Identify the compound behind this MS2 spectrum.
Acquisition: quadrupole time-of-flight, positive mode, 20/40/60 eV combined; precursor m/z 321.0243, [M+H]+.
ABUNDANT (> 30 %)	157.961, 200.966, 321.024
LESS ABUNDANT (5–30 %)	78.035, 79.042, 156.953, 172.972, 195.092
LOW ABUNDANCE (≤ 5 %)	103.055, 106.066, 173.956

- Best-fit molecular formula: C14H13BrN2O2
- Which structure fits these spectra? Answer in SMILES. O=C(NC(CO)c1ccccc1)c1ccncc1Br
- Give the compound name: 3-bromo-N-(2-hydroxy-1-phenylethyl)pyridine-4-carboxamide
